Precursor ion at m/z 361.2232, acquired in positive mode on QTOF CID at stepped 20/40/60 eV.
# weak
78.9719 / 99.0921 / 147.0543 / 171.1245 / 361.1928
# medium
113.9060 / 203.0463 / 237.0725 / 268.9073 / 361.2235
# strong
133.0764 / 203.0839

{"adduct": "[M+H]+", "formula": "C19H28N4O3", "smiles": "CCC(O)CN1CCN(C(=O)c2ccc3c(c2)NC(=O)CCN3C)CC1"}
